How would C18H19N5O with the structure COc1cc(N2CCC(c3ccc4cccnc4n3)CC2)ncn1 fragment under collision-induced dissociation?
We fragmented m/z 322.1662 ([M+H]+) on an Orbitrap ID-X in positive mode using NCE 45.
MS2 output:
> 91.0538;227
> 105.0696;48
> 123.0801;53
> 123.0914;56
> 124.0991;73
> 131.0600;289 C8H7N2+
> 132.0679;161 C8H8N2+
> 133.0759;45 C8H9N2+
> 145.0759;71 C9H9N2+
> 146.0835;404 C9H10N2+
> 169.0759;65 C11H9N2+
> 171.0915;485 C11H11N2+
> 176.0814;71 C9H10N3O+
> 183.0915;91 C12H11N2+
> 185.1071;96 C12H13N2+
> 191.1051;107 C10H13N3O+
> 195.0915;48 C13H11N2+
> 197.1072;999 C13H13N2+
> 320.1507;46
> 322.1667;291 C18H20N5O+
